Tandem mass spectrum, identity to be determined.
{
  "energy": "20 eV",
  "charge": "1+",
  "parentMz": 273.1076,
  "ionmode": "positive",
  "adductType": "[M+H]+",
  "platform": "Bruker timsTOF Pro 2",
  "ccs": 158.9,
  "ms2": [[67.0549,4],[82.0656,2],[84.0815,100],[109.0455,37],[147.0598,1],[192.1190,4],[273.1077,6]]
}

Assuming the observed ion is [M+H]+, M is 273.1076 - 1.0073 = 272.1003 Da.
Taking C12H17FN2O2S from the 29 candidates at 10 ppm (+3.1 ppm error, RDBE 5).
The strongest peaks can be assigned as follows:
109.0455 C7H6F+, loss of C5H12N2O2S; fluorobenzyl
84.0815 C5H10N+, loss of C7H8FNO2S
67.0549 C5H7+, loss of C7H11FN2O2S
Structural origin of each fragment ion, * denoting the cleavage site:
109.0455 *Cc1ccccc1F
84.0815 *C(CN)C1CC1
67.0549 *CC(*)C1CC1
The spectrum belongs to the C12H17FN2O2S compound C1(C(CN)NS(=O)(=O)Cc2ccccc2F)CC1.
